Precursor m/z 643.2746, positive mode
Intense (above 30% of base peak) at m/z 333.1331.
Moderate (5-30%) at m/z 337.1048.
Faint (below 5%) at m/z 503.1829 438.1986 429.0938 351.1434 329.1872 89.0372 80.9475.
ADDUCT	[2M+Na]+
FORMULA	C17H18N4O2
PRECURSOR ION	C34H36N8NaO4+
FRAGMENTS	333.1331 C17H18N4NaO2+
NAME	2-{4-[5-(2,2-dimethylpropyl)-1,2,4-oxadiazol-3-yl]phenoxy}pyrimidine
SMILES	n1cccnc1Oc1ccc(-c2noc(CC(C)(C)C)n2)cc1
INSTRUMENT	Bruker timsTOF Pro 2
COLLISION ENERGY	stepped 20/40/60 eV
CCS	264.3
